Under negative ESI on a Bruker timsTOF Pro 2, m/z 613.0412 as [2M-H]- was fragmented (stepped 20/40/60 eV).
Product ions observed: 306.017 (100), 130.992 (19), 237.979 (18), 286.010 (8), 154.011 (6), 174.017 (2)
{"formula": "C10H8F3N3O3S", "rdbe": "7", "smiles": "O=S(=O)(Nc1cc(C(F)(F)F)ccc1O)c1cn[nH]c1"}
